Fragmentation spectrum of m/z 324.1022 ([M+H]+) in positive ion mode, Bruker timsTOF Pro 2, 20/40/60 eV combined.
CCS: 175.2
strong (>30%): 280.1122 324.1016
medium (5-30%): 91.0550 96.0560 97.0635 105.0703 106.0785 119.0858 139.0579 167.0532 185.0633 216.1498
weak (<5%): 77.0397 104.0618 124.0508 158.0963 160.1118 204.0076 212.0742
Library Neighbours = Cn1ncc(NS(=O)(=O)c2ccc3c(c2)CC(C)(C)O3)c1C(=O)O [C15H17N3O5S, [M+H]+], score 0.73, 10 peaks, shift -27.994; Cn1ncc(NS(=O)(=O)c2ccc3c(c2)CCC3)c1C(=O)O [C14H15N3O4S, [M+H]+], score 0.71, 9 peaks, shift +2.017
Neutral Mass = 323.0940
Formula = C14H17N3O4S
Fragments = 280.1122 C13H18N3O2S+, 185.0633 C9H13O2S+, 167.0532 C9H11OS+, 119.0858 C9H11+, 96.0560 C4H6N3+
Groups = carboxylic acid; sulfonamide; benzene ring; pyrazole
Smiles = Cc1cc(C)c(S(=O)(=O)Nc2cnn(C)c2C(=O)O)c(C)c1
